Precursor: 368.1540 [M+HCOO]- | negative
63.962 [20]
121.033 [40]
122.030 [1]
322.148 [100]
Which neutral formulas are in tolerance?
C17H25NO3S (+0.9 ppm), C10H19F6N5 (+4.1 ppm), C14H27Cl2N3O (+8.3 ppm), C13H27ClN3O2P (+8.8 ppm); 27 CHNOPSFCl formulas within 10 ppm
So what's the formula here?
C17H25NO3S
Annotation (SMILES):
CC(C)CS(=O)(=O)CCC(=O)NCC1(c2ccccc2)CC1
Which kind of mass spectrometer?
Bruker timsTOF Pro 2
Energy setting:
stepped 20/40/60 eV
CCS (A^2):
187.7
